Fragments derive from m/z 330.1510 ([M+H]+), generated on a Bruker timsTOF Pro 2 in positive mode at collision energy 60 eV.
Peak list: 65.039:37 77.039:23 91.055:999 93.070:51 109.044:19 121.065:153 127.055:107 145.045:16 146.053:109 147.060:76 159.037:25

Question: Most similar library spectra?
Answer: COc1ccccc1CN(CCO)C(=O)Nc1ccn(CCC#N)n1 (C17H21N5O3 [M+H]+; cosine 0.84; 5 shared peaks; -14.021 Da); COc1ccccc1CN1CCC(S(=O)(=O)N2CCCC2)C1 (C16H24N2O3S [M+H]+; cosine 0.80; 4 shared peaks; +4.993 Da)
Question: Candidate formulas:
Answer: C19H20FNO3 (+3.0 ppm), C11H19N7O5 (-3.2 ppm), C19H23NO2S (-3.7 ppm), C10H25FN5O2PS (-4.1 ppm), C12H17F2N7O2 (+7.7 ppm); 43 CHNOPSFCl formulas within 10 ppm
Question: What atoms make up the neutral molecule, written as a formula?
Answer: C19H20FNO3
Question: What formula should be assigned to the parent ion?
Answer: C19H21FNO3+
Question: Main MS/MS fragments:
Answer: 147.060 C10H8F+, 146.053 C10H7F+, 127.055 C10H7+, 121.065 C8H9O+, 91.055 C7H7+
Question: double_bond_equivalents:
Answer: 10
Question: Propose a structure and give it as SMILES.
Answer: COc1ccccc1CC(=O)N1CC(O)CC1c1ccc(F)cc1
